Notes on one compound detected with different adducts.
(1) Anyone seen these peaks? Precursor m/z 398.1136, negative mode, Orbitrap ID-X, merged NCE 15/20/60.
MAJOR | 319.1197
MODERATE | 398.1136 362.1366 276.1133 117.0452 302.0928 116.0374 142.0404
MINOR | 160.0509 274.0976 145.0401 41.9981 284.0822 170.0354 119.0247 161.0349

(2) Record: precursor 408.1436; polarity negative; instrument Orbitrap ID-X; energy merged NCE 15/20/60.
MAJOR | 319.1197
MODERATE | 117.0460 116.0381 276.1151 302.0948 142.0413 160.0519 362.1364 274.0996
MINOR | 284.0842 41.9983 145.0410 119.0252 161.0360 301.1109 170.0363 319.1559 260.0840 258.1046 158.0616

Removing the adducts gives 363.1442 from 398.1136 as [M+Cl]-, 363.1454 from 408.1436 as [M+HCOO]-.
formula	C18H17N7O2
fragments	from the [M+HCOO]- precursor, 362.1364 C18H16N7O2-, 145.0410 C8H5N2O-, 41.9983 CNO-
smiles	c1c(C(=O)N2Cc3ccccc3CC2C(N)=O)cccc1-n1nnnc1N
